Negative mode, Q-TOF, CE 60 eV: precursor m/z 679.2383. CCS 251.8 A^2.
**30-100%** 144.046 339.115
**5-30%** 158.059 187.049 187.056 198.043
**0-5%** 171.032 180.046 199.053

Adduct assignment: [2M-H]-
From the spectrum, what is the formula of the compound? C19H17FN2O3
Inferred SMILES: COc1cc(CCNC(=O)c2c[nH]c(=O)c3ccccc23)ccc1F
